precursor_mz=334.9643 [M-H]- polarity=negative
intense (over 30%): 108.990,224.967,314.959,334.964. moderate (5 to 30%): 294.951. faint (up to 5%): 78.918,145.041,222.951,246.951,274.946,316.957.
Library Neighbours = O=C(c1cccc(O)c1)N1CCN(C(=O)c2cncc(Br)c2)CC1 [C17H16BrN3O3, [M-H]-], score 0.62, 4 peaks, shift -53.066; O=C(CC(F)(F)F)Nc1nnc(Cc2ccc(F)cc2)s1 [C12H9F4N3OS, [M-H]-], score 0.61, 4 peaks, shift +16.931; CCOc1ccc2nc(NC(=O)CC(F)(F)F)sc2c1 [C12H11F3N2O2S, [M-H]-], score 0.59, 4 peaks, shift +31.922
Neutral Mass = 335.9721
Formula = C11H8BrF3N2O2
Fragments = 314.959 C11H6BrF2N2O2-; 294.951 C11H5BrFN2O2-; 246.951 C10H4BrN2O-; 224.967 C8H6BrN2O-; 108.990 C3F3O-
Groups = amide; lactam; benzene ring; trifluoromethyl; aryl bromide
Smiles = c1cc(Br)cc2c1NC(=O)CN2C(=O)CC(F)(F)F
Instrument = Bruker timsTOF Pro 2
Collision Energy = 20 eV
Ccs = 157.8
